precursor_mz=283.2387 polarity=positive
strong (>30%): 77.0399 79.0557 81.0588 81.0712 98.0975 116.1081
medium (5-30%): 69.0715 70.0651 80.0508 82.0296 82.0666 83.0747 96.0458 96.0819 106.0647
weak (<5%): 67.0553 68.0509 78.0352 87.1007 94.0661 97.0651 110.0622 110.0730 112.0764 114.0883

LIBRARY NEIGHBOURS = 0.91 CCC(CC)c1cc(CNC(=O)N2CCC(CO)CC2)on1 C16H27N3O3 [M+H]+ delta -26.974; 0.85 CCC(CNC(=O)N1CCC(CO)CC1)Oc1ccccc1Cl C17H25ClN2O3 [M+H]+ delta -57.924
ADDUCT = [M+H]+
CANDIDATE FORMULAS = C16H30N2O2 (+2.5 ppm), C9H27FN8O (+7.9 ppm)
FORMULA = C16H30N2O2
GROUPS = alcohol, urea, pyrrolidine
SMILES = CC1CCCC(CCNC(=O)N2CC(C)C(CO)C2)C1
NAME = (3S,4S)-3-(hydroxymethyl)-4-methyl-N-[2-(3-methylcyclohexyl)ethyl]pyrrolidine-1-carboxamide
INSTRUMENT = Bruker timsTOF Pro 2
COLLISION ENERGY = 60 eV
CCS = 178.0
